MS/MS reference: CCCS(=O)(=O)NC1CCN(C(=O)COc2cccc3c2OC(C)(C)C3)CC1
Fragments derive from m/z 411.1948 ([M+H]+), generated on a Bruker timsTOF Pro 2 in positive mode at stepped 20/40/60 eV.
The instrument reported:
(82.066 97) [C5H8N+];
(84.081 155) [C5H10N+];
(91.055 39) [C7H7+];
(107.050 26) [C7H7O+];
(119.086 33) [C9H11+];
(135.045 256) [C8H7O2+];
(147.081 36) [C10H11O+];
(149.060 63) [C9H9O2+];
(159.081 41) [C11H11O+];
(164.084 70) [C10H12O2+];
(177.092 180) [C11H13O2+];
(205.065 43);
(207.117 50);
(219.117 32);
(288.160 40) [C17H22NO3+];
(411.196 1000) [C20H31N2O5S+]
Ion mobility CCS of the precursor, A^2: 200.0
